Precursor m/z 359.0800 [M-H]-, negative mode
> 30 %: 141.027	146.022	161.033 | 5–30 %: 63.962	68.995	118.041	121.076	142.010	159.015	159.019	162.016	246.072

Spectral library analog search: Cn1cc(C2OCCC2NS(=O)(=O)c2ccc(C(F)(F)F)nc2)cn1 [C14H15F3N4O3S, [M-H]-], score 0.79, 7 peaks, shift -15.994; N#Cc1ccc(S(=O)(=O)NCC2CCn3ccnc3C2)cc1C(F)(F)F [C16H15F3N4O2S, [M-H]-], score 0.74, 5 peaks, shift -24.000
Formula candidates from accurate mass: C14H15F3N4O2S (+1.4 ppm), C10H14FN8O4P (+3.6 ppm), C16H13F5N2O2 (-6.8 ppm), C17H12N8S (-9.1 ppm); 128 CHNOPSFCl formulas within 10 ppm
Identify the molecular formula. C14H15F3N4O2S
Which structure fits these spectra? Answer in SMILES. O=S(=O)(NCc1cn2c(n1)CCCC2)c1ccc(C(F)(F)F)nc1
Instrument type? Bruker timsTOF Pro 2
CE: 60 eV
CCS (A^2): 177.4
